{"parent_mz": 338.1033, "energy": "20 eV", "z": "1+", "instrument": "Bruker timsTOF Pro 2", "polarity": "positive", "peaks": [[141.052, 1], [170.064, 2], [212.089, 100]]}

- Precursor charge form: [M+H]+
- Determine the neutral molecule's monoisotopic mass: 337.0948
- Predicted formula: C17H17F2NO2S
- Annotate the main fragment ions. 212.089 C11H12F2NO+
- Compound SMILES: O=C(CCc1cc(F)ccc1F)NCCS(=O)c1ccccc1
